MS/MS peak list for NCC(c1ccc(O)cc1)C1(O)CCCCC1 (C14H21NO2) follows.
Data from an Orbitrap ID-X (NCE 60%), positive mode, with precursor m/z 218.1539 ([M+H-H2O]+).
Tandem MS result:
MZ 55.018 INT 4 (C3H3O+), MZ 67.054 INT 4 (C5H7+), MZ 69.070 INT 4 (C5H9+), MZ 79.054 INT 27 (C6H7+), MZ 81.070 INT 15 (C6H9+), MZ 91.054 INT 10 (C7H7+), MZ 95.049 INT 13 (C6H7O+), MZ 103.054 INT 5 (C8H7+), MZ 105.070 INT 37 (C8H9+), MZ 107.049 INT 100 (C7H7O+),
MZ 115.054 INT 6 (C9H7+), MZ 121.065 INT 3 (C8H9O+), MZ 133.065 INT 28 (C9H9O+), MZ 144.057 INT 6 (C10H8O+), MZ 145.065 INT 9 (C10H9O+), MZ 159.081 INT 5 (C11H11O+)
